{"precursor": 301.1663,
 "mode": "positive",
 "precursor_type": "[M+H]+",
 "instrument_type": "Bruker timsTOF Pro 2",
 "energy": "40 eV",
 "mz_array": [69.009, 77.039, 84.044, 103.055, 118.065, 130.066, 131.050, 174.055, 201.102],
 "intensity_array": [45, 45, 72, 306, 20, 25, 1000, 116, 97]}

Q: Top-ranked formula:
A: C16H20N4O2
Q: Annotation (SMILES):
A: CCc1noc(-c2ccc(CCNC(=O)N3CCC3)cc2)n1
